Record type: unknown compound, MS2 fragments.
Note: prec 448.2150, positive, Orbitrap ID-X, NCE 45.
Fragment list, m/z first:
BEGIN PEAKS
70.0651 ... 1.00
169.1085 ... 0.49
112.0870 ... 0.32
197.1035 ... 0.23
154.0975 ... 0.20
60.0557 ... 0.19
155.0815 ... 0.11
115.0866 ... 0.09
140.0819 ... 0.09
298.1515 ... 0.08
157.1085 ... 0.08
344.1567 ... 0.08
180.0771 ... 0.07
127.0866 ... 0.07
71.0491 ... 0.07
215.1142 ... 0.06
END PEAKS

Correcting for [M+H]+, the parent compound comes out at 448.2150 - 1.0073 = 447.2077 Da.
Searched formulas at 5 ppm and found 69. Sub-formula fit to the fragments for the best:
C16H29N7O8 -0.1 ppm, 100%
C22H27F2N5O3 -1.1 ppm, 100%
C19H34ClN5O3S +1.4 ppm, 100%
C17H33N7O3S2 -2.0 ppm, 100%
Result: C16H29N7O8 (-0.1 ppm, RDBE 6). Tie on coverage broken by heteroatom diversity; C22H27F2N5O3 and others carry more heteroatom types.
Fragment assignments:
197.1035 C8H13N4O2+, loss of C8H17N3O6
169.1085 C7H13N4O+, loss of C9H17N3O7
155.0815 C7H11N2O2+, loss of C9H19N5O6
154.0975 C7H12N3O+, loss of C9H18N4O7
112.0870 C5H10N3+, loss of C11H20N4O8
70.0651 C4H8N+, loss of C12H22N6O8
60.0557 CH6N3+, loss of C15H24N4O8
Identified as Arg-gly-glu-ser (C16H29N7O8); SMILES: NC(N)=NCCCC(N)C(=O)NCC(=O)NC(CCC(=O)O)C(=O)NC(CO)C(=O)O
Any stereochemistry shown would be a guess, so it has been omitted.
